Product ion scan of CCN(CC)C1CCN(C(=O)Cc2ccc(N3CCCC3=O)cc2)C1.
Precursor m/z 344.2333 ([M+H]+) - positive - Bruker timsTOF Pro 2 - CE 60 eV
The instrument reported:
mz = [70.066,72.081,86.097,91.055,99.092,106.066,115.123,118.066,119.073,131.086,144.081,145.089,146.097,174.092,202.087]
intensity = [6,2,7,5,3,47,4,5,8,15,4,3,8,100,5]
ion = ["C4H8N+","C4H10N+","C5H12N+","C7H7+","","C7H8N+","C6H15N2+","C8H8N+","C8H9N+","C10H11+","C10H10N+","C10H11N+","C10H12N+","C11H12NO+","C12H12NO2+"]
